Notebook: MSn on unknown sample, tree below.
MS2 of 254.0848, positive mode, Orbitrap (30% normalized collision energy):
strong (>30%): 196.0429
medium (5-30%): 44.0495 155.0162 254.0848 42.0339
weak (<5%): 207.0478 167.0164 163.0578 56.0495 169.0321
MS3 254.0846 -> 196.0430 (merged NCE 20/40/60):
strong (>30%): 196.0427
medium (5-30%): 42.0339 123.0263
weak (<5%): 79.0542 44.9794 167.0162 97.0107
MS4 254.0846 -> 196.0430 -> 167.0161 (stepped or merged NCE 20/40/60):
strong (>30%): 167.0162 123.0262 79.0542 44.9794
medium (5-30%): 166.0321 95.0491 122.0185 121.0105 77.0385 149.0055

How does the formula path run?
C12H16NO3S+ -(C3H6O)-> C9H10NO2S+ -(CH3N)-> C8H7O2S+
1. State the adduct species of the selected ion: [M+H]+
2. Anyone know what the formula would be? C12H15NO3S
3. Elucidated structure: O=C(O)c1cc2c(s1)C1(CCNCC1)OCC2
